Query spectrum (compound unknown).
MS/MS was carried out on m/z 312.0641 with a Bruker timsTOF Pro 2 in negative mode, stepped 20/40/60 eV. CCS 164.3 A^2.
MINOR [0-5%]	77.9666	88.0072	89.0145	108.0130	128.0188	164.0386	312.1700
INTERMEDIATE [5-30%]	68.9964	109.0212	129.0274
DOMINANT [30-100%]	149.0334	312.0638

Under [M-H]-, neutral M equals 312.0641 + 1.0073 = 313.0714 Da.
Of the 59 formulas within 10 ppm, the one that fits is C10H14F3N3O3S (+1.9 ppm, RDBE 4).
Taking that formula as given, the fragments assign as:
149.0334 C5H4F3N2-, loss of C5H9NO3S
129.0274 C5H3F2N2-, loss of C5H10FNO3S
109.0212 C5H2FN2-, loss of C5H11F2NO3S
108.0130 C2H6NO2S-, loss of C8H7F3N2O
68.9964 CF3-, loss of C9H13N3O3S
Interpreted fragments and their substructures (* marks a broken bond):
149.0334 *c1cnn(CC(F)(F)F)c1
68.9964 *C(F)(F)F
Result: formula C10H14F3N3O3S, SMILES CC1(NS(=O)(=O)c2cnn(CC(F)(F)F)c2)CCOC1
